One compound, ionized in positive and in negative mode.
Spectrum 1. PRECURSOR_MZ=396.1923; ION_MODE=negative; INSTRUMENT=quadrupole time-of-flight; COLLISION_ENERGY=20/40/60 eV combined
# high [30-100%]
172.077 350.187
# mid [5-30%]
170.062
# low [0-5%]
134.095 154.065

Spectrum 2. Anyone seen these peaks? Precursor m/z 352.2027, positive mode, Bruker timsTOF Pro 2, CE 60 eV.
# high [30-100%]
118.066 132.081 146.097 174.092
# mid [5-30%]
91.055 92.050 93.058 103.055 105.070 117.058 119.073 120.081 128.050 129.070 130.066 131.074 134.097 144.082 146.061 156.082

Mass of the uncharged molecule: 351.1941 from 396.1923 as [M+HCOO]-; 351.1954 from 352.2027 as [M+H]+.
{"formula": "C21H25N3O2", "fragments": "from the [M+H]+ precursor, 174.092 C11H12NO+; 146.097 C10H12N+; 134.097 C9H12N+; 132.081 C9H10N+; 118.066 C8H8N+", "name": "N-[1-(2-oxo-1,2,3,4-tetrahydroquinolin-6-yl)ethyl]-2-(pyridin-2-yl)pentanamide", "smiles": "C(CC)C(C(=O)NC(C)c1ccc2c(c1)CCC(=O)N2)c1ccccn1"}
